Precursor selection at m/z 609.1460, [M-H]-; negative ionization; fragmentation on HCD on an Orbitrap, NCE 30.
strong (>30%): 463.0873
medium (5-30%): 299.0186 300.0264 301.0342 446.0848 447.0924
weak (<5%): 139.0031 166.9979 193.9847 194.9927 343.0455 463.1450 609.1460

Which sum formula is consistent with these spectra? C27H30O16
Q: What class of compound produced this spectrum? Flavonoids
Assigned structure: CC1OC(Oc2cc(O)c3c(=O)c(OC4OC(CO)C(O)C(O)C4O)c(-c4ccc(O)cc4)oc3c2O)C(O)C(O)C1O
Which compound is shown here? Sinocrassoside C1
Taxa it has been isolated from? Sinocrassula indica, Sedum sarmentosum
